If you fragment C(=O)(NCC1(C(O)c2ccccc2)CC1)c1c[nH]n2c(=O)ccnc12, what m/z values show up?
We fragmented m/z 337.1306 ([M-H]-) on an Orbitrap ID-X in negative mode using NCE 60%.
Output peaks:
peak_mz | 41.998 | 65.014 | 65.998 | 94.018 | 96.046 | 133.028 | 134.036 | 159.032 | 160.015 | 161.023 | 177.042 | 189.043 | 229.074 | 231.089 | 337.132
relative abundance | 12 | 16 | 4 | 4 | 41 | 16 | 100 | 20 | 3 | 10 | 25 | 3 | 5 | 3 | 3
ann | CNO- | - | - | - | C5H6NO- | - | C6H4N3O- | C7H3N4O- | C7H2N3O2- | - | C7H5N4O2- | C8H5N4O2- | C11H9N4O2- | C11H11N4O2- | C18H17N4O3-
